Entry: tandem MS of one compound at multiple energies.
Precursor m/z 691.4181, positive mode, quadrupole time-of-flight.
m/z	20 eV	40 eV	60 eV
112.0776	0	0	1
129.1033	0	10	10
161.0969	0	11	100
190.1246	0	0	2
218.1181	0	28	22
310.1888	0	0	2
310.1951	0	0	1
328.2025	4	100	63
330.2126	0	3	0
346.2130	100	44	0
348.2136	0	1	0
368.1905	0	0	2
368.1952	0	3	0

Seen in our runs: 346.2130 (C19H28N3O3+) tops the low-energy scan, 161.0969 (C11H13O+) tops the high-energy scan.
Precursor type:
[2M+H]+
Product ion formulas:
346.2130 C19H28N3O3+; 328.2025 C19H26N3O2+; 218.1181 C13H16NO2+; 161.0969 C11H13O+; 129.1033 C6H13N2O+
MolecularFormula:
C19H27N3O3
Annotated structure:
CC(C)(C)c1ccc(C(=O)NCC(=O)NC2CCNC(=O)CC2)cc1
Which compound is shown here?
2-[(4-tert-butylphenyl)formamido]-N-(7-oxoazepan-4-yl)acetamide
